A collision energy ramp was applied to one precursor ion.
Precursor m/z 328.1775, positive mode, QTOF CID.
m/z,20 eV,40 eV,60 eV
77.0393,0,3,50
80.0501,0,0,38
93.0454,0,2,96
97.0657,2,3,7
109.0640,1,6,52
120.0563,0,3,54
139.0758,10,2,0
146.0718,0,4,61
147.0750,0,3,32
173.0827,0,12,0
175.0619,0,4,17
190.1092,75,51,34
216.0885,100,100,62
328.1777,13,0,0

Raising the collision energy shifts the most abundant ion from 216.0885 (C10H10N5O+) to 93.0454 (C5H5N2+).
Which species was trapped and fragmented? [M+H]+. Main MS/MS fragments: 216.0885 C10H10N5O+, 190.1092 C9H12N5+, 173.0827 C9H9N4+, 146.0718 C8H8N3+, 139.0758 C8H11O2+, 120.0563 C6H6N3+, 109.0640 C7H9O+, 93.0454 C5H5N2+. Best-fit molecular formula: C17H21N5O2. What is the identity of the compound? rac-(2R,3S)-2-cyclopropyl-N-[3-methyl-1-(6-methylpyridazin-3-yl)-1H-pyrazol-5-yl]oxolane-3-carboxamide. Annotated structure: n1(-c2ccc(C)nn2)nc(C)cc1NC(=O)C1CCOC1C1CC1.
